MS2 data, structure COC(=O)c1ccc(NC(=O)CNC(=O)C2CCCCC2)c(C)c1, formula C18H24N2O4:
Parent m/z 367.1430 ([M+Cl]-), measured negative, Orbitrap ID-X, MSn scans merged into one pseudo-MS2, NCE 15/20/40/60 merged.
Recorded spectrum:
Abundant (> 30 %): 149.048,164.071,221.093,331.166. Less abundant (5–30 %): 105.058,166.087,367.143. Low abundance (≤ 5 %): 203.082.
